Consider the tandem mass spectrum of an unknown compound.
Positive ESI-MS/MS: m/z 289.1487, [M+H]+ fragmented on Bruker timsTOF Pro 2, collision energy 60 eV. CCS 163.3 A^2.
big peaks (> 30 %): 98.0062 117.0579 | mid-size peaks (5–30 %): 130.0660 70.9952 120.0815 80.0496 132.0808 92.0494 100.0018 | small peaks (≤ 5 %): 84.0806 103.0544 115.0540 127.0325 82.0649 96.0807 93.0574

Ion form [M+H]+; neutral M computed as 289.1487 - 1.0073 = 288.1414.
19 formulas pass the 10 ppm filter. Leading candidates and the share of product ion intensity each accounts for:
C15H20N4S +1.9 ppm, 98%
C12H21FN4OS -2.0 ppm, 97%
C12H24N4S2 -9.8 ppm, 70%
Selected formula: C15H20N4S (error +1.9 ppm, RDBE 8).
Explained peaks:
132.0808 C9H10N+, loss of C6H11N3S
130.0660 C9H8N+, loss of C6H13N3S
120.0815 C8H10N+, loss of C7H11N3S
117.0579 C8H7N+, loss of C7H14N3S
98.0062 C4H4NS+, loss of C11H17N3
92.0494 C6H6N+, loss of C9H15N3S
80.0496 C5H6N+, loss of C10H15N3S
The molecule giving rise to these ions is CN1CCC(CNCc2cscn2)C1c1cccnc1 (C15H20N4S).
